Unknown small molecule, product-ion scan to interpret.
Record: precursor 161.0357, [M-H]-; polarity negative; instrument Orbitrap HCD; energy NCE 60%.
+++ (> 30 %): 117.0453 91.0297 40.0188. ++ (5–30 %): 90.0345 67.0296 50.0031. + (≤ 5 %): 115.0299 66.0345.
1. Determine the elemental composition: C8H6N2O2
2. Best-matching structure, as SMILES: c1cn2cc(C(=O)O)ccc2n1
3. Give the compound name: Imidazo[1,2-a]pyridine-6-carboxylic acid
